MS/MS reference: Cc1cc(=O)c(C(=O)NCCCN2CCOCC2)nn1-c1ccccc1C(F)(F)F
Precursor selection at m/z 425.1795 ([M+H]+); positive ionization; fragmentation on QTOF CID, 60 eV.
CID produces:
100.077 = 0.05 <C5H10NO+>
128.108 = 0.03 <C7H14NO+>
184.038 = 0.02
186.053 = 0.02
205.058 = 0.07
253.059 = 1.00 <C12H8F3N2O+>
280.070 = 0.32 <C13H9F3N3O+>
281.058 = 0.19
283.070 = 0.02 <C13H10F3N2O2+>
